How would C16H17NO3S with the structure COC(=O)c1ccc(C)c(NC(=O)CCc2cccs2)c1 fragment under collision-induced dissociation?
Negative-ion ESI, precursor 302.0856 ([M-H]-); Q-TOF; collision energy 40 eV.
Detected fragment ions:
82.997	4	C4H3S-
105.059	100	C7H7N-
109.012	7	C6H5S-
111.028	27	C6H7S-
131.038	4	C8H5NO-
149.049	87	C8H7NO2-
164.072	63	C9H10NO2-
204.065	3	C11H10NO3-
